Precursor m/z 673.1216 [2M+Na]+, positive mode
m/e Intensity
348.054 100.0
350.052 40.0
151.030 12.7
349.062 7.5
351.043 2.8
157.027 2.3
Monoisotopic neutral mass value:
325.0652
Elemental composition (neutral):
C14H16ClN3O2S
Main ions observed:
348.054 C14H16ClN3NaO2S+; 151.030 C5H8N2NaS+
Groups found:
methoxy, urea, benzene ring, thiazole, aryl chloride
Annotation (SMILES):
COc1cc(Cl)ccc1CNC(=O)N(C)Cc1nccs1
Instrument:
Bruker timsTOF Pro 2
CE:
60 eV
CCS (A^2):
237.7
